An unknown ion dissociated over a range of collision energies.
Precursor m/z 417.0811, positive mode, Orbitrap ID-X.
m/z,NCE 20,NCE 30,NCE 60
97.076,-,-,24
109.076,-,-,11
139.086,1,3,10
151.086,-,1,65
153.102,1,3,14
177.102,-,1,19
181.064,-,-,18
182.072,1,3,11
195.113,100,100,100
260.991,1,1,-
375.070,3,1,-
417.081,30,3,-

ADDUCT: [M+H]+
FRAGMENTS: 195.113 C10H15N2O2+; 182.072 C13H10O+; 181.064 C13H9O+; 177.102 C10H13N2O+; 153.102 C8H13N2O+; 151.086 C8H11N2O+; 139.086 C7H11N2O+; 109.076 C6H9N2+
FORMULA: C20H21BrN2O3
SMILES: CC(=O)c1c(C)nn(CC(O)COc2ccc3cc(Br)ccc3c2)c1C
